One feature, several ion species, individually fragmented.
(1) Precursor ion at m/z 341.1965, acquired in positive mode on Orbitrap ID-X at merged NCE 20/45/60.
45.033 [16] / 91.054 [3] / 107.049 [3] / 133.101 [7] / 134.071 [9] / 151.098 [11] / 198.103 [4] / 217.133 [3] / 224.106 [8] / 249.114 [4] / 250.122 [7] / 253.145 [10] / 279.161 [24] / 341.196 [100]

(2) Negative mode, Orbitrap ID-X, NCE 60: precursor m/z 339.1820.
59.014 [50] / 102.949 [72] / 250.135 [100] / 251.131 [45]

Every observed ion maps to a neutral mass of 340.1892 from 341.1965 as [M+H]+; 340.1893 from 339.1820 as [M-H]-.
formula	C19H24N4O2
fragments	from the [M+H]+ precursor, 279.161 C17H19N4+; 253.145 C15H17N4+; 249.114 C15H13N4+; 45.033 C2H5O+
smiles	CCc1nn2c(NCCOCCO)cc(C)nc2c1-c1ccccc1
